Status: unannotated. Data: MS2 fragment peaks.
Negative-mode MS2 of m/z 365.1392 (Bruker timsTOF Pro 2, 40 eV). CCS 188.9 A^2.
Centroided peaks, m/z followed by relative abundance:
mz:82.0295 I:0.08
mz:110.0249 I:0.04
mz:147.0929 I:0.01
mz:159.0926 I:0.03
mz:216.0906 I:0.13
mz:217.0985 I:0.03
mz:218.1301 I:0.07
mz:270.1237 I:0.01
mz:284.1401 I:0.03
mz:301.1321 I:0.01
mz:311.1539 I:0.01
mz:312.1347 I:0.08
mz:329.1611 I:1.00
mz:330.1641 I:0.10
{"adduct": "[M+Cl]-", "neutral_mass": "330.1692", "precursor_ion": "C17H22ClN4O3-", "fragments": "329.1611 C17H21N4O3-, 312.1347 C17H18N3O3-, 82.0295 C4H4NO-", "formula": "C17H22N4O3", "rdbe": "9", "smiles": "NC(=O)C1CCCN1Cc1cccc(NC(=O)C2CCC(=O)N2)c1"}
